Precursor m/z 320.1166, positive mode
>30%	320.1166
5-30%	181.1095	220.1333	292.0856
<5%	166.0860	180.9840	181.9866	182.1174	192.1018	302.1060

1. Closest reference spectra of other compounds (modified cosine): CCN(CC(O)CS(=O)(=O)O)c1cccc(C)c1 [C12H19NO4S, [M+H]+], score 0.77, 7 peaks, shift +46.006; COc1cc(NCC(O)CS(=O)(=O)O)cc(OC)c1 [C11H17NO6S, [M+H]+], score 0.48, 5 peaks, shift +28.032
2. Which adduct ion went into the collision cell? [M+H]+
3. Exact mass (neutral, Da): 319.1090
4. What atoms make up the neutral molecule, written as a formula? C13H21NO6S
5. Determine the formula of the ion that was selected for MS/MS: C13H22NO6S+
6. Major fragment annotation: 302.1060 C13H20NO5S+, 292.0856 C11H18NO6S+, 220.1333 C13H18NO2+, 182.1174 C10H16NO2+, 181.1095 C10H15NO2+
7. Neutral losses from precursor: H2O (water) to 302.1060; C2H4 (ethylene) to 292.0856
8. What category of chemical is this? Benzene and substituted derivatives / Methoxybenzenes
9. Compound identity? DAOS
10. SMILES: CCN(CC(O)CS(=O)(=O)O)c1cc(OC)cc(OC)c1
11. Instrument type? Orbitrap ID-X
12. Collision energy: NCE 20
